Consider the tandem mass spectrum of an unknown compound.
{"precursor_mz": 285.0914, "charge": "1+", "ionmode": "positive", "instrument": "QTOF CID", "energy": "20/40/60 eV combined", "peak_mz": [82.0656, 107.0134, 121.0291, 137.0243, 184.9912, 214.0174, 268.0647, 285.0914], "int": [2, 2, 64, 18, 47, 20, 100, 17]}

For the [M+H]+ case the neutral comes to 285.0914 - 1.0073 = 284.0841 Da.
Searched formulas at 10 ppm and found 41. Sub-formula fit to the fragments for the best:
C9H17FN2O5S -0.3 ppm, 100%
C12H16N2O4S +3.7 ppm, 100%
C15H13ClN4 +4.4 ppm, 100%
C9H14F2N2O6 +7.5 ppm, 100%
C12H16N2O4S and C15H13ClN4 explain the fragments about equally well. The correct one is C12H16N2O4S (+3.7 ppm, RDBE 6).
Product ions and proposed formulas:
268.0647 C12H14NO4S+, loss of ammonia (H3N)
214.0174 C8H8NO4S+, loss of C4H9N
184.9912 C7H5O4S+, loss of C5H12N2
121.0291 C7H5O2+, loss of C5H12N2O2S
Match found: C12H16N2O4S / NC1CCCN(S(=O)(=O)c2ccc3c(c2)OCO3)C1
